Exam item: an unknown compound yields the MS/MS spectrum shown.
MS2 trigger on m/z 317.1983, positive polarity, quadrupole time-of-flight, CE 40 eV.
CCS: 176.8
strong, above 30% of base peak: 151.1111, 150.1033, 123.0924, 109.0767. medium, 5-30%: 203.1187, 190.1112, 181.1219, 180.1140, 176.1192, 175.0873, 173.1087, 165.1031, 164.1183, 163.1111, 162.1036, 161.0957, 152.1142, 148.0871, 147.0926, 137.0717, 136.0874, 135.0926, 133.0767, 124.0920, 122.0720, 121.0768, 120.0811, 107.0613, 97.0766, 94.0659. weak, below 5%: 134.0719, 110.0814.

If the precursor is [M+H]+, then M = 317.1983 - 1.0073 = 316.1910 Da.
Candidates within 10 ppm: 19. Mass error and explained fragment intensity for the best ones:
C10H24N10S +1.3 ppm, 85%
C17H24N4O2 +3.5 ppm, 97%
C12H22F2N8 -8.0 ppm, 90%
C10H21FN10O +8.3 ppm, 97%
Result: C17H24N4O2 (+3.5 ppm, RDBE 8). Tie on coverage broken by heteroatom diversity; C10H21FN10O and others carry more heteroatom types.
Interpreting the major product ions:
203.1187 C12H15N2O+, loss of C5H10N2O
165.1031 C9H13N2O+, loss of C8H12N2O
150.1033 C8H12N3+, loss of C9H13NO2
123.0924 C7H11N2+, loss of C10H14N2O2
109.0767 C6H9N2+, loss of C11H16N2O2
Structural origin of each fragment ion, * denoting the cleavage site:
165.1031 *C1CCOC1c1cnn(C)c1C
109.0767 *C(*)c1cnn(C)c1C
Result: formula C17H24N4O2, SMILES C1(NCc2noc3c2CCCC3)CCOC1c1cnn(C)c1C
